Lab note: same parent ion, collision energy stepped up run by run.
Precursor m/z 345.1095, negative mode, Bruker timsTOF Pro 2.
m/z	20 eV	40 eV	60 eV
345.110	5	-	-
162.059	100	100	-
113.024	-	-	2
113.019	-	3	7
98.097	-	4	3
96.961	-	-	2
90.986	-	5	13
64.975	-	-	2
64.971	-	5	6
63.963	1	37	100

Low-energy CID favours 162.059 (C6H12NO2S-), whereas high-energy CID favours 63.963 (O2S-).
Adduct: [M-H]-
Fragments: 162.059 C6H12NO2S-; 90.986 C2H3O2S-; 63.963 O2S-
Formula: C15H20F2N2O3S
Smiles: c1(F)c(F)cccc1C(C)NC(=O)N1CCS(=O)(=O)CC(C)C1
